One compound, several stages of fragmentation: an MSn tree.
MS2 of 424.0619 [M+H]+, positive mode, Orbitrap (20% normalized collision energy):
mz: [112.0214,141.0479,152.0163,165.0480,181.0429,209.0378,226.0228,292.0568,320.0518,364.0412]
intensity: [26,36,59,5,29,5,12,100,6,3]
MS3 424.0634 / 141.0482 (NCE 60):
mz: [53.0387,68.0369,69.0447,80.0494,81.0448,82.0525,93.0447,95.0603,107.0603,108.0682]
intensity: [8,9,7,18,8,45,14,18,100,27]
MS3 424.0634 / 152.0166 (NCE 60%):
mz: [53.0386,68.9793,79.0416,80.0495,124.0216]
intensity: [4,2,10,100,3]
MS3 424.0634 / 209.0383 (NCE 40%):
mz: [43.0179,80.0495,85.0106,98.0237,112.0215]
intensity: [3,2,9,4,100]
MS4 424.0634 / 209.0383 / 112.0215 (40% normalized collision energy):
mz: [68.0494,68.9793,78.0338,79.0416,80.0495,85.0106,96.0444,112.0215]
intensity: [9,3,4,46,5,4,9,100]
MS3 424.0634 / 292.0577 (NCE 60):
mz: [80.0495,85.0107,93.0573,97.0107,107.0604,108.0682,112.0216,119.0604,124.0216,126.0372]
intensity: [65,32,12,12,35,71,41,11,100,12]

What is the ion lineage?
C17H18N3O6S2+, minus C11H9NO6S gives C6H9N2S+
C17H18N3O6S2+, minus C10H12N2O5S gives C7H6NOS+
C17H18N3O6S2+, minus C4H4O5 gives C13H14N3OS2+
FORMULA	C17H17N3O6S2
SMILES	CC(=O)OCC1=C(C(=O)O)N2C(=O)C(NC(=O)CSc3ccncc3)C2SC1
NAME	cephapirin
